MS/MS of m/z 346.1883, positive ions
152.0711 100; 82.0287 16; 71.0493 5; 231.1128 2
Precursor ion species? [M+H]+
Which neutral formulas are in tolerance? C17H23N5O3 (+2.7 ppm), C11H24N9O2P (+5.7 ppm), C10H28FN7OS2 (+8.5 ppm), C22H23N3O (-8.9 ppm); 37 CHNOPSFCl formulas within 10 ppm
Molecular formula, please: C17H23N5O3
SMILES: COc1ccnc(N2CCN(C(=O)c3c(C)noc3C(C)C)CC2)n1
MS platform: Bruker timsTOF Pro 2
CE: 40 eV
Collision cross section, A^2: 183.8
